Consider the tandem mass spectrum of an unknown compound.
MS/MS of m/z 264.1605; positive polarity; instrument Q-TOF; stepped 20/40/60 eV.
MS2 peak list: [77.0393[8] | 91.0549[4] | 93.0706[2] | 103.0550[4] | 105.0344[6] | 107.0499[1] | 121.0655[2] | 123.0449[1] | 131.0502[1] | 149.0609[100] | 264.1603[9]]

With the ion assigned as [M+H]+, the free molecule has mass 264.1605 - 1.0073 = 263.1532.
Of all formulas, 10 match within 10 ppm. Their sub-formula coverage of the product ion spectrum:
C15H21NO3 +4.1 ppm, 100%
C10H22ClN5O +7.4 ppm, 77%
C8H18FN7O2 +10.0 ppm, 80%
In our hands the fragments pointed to C15H21NO3: +4.1 ppm, RDBE 6.
Fragment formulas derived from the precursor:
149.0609 C9H9O2+, loss of C6H13NO
105.0344 C7H5O+, loss of C8H17NO2
103.0550 C8H7+, loss of C7H15NO3
91.0549 C7H7+, loss of C8H15NO3; benzyl/tropylium
77.0393 C6H5+, loss of C9H17NO3; phenyl
Which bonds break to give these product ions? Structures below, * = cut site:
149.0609 *Cc1cccc2c1OCCO2
Assigned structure OC1CCC(NCc2cccc3c2OCCO3)CC1; molecular formula C15H21NO3.
